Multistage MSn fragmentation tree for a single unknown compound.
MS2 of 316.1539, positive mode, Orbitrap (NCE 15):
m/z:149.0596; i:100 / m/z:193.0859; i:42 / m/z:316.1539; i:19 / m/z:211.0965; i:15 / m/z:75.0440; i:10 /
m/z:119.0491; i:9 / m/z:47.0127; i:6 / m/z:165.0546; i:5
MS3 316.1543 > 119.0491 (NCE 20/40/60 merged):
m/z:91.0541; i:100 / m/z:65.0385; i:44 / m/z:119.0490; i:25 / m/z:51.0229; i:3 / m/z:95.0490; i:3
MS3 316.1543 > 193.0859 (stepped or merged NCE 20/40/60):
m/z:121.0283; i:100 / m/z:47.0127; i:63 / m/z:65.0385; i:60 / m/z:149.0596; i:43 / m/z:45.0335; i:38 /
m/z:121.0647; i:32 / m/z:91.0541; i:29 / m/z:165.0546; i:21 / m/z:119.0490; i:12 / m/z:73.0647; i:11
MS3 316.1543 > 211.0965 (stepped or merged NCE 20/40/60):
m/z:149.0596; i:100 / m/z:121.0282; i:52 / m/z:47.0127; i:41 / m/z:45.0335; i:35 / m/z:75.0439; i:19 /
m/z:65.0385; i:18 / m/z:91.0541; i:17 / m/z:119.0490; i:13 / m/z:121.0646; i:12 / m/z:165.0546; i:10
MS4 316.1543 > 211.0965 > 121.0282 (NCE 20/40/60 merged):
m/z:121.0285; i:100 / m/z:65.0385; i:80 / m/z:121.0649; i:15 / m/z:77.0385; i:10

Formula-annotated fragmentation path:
C18H22NO4+ -(C10H15NO3)-> C8H7O+
C18H22NO4+ -(C7H9NO)-> C11H13O3+
{"adduct": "[M+H]+", "formula": "C18H21NO4", "smiles": "CCOCCOc1ccccc1C(=O)Nc1ccccc1OC"}
